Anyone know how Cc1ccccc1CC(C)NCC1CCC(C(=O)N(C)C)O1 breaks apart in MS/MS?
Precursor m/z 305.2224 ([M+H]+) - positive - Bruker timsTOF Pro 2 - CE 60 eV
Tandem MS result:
strong (30-100%): 105.0704 [C8H9+]
medium (5-30%): 77.0385 [C6H5+] 79.0543 [C6H7+] 103.0547 [C8H7+] 72.0445 [C3H6NO+]
weak (0-5%): 156.1030 [C8H14NO2+] 83.0490 [C5H7O+] 91.0547 [C7H7+]
Collision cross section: 172.4
